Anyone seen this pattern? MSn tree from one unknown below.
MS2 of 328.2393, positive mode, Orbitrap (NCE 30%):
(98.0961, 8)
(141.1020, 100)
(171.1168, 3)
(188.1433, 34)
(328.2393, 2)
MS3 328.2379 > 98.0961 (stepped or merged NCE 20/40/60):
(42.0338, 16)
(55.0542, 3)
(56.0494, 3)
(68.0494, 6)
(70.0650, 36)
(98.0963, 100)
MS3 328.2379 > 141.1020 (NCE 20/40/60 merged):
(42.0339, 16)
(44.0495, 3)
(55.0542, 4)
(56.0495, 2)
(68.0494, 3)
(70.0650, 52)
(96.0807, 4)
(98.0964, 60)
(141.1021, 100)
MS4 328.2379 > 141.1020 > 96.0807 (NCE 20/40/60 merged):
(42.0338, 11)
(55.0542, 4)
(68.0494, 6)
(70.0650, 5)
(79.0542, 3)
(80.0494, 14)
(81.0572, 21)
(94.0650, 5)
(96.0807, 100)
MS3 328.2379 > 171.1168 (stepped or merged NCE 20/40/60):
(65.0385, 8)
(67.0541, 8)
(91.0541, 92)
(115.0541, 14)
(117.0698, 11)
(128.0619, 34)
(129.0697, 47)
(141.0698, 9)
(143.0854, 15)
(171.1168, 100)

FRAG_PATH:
C20H30N3O+ -(C14H18N2O)-> C6H12N+
C20H30N3O+ -(C13H17N)-> C7H13N2O+ -(CH3NO)-> C6H10N+
C20H30N3O+ -(C7H15N3O)-> C13H15+
Q: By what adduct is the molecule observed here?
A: [M+H]+
Q: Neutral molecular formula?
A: C20H29N3O
Q: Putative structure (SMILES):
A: c1ccccc1C1CC2CCC(C1)N2C(=O)NC1CCCN(C)C1
Q: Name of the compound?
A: (1R,3R,5S)-N-(1-methylpiperidin-3-yl)-3-phenyl-8-azabicyclo[3.2.1]octane-8-carboxamide
